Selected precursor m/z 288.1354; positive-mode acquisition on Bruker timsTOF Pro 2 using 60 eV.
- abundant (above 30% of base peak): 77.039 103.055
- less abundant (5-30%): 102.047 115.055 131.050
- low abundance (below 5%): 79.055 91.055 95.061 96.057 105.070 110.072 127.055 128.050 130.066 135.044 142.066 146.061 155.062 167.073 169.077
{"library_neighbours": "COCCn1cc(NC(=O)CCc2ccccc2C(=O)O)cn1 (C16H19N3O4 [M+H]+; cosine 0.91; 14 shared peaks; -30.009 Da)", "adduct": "[M+H]+", "formula": "C15H17N3O3", "precursor_ion": "C15H18N3O3+", "smiles": "CCn1cc(NC(=O)CCc2ccccc2C(=O)O)cn1"}
